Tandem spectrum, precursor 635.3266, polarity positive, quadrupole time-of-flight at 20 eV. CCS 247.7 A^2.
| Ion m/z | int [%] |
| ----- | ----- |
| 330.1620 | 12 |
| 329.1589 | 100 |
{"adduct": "[2M+Na]+", "neutral_mass": "306.1692", "formula": "C15H22N4O3", "fragments": "329.1589 C15H22N4NaO3+", "rdbe": "7"}
